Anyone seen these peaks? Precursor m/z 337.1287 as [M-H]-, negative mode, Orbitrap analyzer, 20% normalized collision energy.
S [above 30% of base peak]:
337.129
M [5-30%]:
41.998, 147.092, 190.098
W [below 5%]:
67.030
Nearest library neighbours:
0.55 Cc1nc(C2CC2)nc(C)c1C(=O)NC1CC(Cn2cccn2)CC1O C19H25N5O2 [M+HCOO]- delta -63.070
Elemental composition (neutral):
C16H17F3N4O
Which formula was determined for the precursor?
C16H16F3N4O-
Note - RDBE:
9
Which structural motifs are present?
amide, pyridine, piperidine, imidazole, trifluoromethyl
Structure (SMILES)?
O=C(c1ncccc1C(F)(F)F)N1CCC(Cc2ncc[nH]2)CC1
